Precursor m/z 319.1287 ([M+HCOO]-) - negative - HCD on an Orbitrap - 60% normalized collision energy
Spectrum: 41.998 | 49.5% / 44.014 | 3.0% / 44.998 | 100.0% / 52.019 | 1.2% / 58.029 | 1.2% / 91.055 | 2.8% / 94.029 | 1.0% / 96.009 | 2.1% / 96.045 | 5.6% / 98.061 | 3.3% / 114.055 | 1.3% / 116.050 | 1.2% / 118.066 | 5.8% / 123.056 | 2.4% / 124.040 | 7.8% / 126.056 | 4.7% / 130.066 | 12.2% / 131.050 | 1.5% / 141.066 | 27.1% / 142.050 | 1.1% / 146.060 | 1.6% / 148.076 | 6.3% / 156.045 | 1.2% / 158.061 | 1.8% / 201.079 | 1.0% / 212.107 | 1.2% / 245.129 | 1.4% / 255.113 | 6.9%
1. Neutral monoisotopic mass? 274.1317
2. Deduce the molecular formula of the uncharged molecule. C15H18N2O3
3. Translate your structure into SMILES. C1c2ccccc2C(NC(=O)C2CCNC(=O)C2)C1O
